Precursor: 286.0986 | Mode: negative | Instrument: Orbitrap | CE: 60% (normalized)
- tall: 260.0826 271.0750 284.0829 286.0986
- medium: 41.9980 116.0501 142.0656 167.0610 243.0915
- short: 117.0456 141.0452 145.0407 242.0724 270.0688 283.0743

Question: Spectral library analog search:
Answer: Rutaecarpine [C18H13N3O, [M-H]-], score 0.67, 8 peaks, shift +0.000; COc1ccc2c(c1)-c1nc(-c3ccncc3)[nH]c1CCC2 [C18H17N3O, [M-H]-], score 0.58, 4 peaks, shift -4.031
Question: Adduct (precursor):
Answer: [M-H]-
Question: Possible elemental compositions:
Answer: C18H13N3O (+0.1 ppm), C8H11F2N9O (+1.4 ppm), C10H23ClNO4P (+1.9 ppm), C8H19FN3O5P (+4.3 ppm); 17 CHNOPSFCl formulas within 5 ppm
Question: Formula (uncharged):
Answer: C18H13N3O
Question: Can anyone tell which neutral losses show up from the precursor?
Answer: C2H2 (acetylene) to 260.0826
Question: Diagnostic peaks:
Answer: 41.9980 = cyanate
Question: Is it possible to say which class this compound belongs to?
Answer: Organoheterocyclic compounds / Indoles and derivatives
Question: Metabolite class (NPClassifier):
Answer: Alkaloids / Tryptophan alkaloids / Carboline alkaloids
Question: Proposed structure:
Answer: c12cc3ccncc3c(=O)n1CCc1c-2[nH]c2ccccc12
Question: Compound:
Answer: Parvine
